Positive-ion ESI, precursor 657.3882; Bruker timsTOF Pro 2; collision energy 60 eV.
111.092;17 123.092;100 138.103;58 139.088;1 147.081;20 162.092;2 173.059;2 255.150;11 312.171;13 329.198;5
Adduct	[2M+H]+
Neutral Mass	328.1899
Formula	C18H24N4O2
Fragments	312.171 C18H22N3O2+; 147.081 C10H11O+; 138.103 C7H12N3+; 123.092 C7H11N2+; 111.092 C6H11N2+
Smiles	COc1cccc2c1CCC2(N)C(=O)NCc1c(C)nn(C)c1C
